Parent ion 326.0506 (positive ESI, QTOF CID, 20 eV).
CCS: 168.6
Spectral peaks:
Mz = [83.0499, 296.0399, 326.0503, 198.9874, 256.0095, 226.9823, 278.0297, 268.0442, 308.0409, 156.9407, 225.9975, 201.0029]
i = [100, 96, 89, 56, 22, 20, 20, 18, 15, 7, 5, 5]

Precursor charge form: [M+H]+
Write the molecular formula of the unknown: C13H16BrN3O2
Tentative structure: CC(C)c1ncc(Br)c(C(=O)NC2C3COCC32)n1
